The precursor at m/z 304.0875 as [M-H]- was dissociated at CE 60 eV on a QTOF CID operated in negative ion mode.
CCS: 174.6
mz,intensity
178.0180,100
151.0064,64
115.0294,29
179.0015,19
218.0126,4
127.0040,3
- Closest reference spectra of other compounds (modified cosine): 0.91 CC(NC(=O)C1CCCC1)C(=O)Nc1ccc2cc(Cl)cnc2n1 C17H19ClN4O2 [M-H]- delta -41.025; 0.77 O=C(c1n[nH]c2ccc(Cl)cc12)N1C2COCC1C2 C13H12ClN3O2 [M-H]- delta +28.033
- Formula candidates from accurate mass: C11H9F2N9 (-0.4 ppm), C10H19ClF3N3S (+2.4 ppm), C10H13F2N5O4 (+4.0 ppm), C15H16ClN3O2 (+5.5 ppm), C15H13F2N3O2 (-9.2 ppm); 47 CHNOPSFCl formulas within 10 ppm
- Chemical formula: C15H16ClN3O2
- SMILES: O=C(CCC1CCOC1)Nc1ccc2cc(Cl)cnc2n1
